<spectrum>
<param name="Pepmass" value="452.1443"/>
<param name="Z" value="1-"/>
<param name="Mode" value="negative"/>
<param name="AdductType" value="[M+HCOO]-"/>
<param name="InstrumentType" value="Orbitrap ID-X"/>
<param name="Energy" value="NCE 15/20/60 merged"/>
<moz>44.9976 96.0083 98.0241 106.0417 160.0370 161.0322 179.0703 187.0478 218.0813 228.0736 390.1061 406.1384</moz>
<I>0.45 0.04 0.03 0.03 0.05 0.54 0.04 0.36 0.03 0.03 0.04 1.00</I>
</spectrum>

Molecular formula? C20H20F3N3O3. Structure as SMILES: COc1ccc(CCC(=O)N2CCN(c3ccnc(C(F)(F)F)c3)C(=O)C2)cc1.
